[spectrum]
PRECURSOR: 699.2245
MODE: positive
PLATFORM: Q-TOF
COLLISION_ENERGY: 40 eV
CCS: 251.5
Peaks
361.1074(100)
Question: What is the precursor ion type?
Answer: [2M+Na]+
Question: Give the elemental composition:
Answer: C18H15FN4O2
Question: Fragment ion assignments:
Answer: 361.1074 C18H15FN4NaO2+
Question: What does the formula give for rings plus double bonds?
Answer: 13
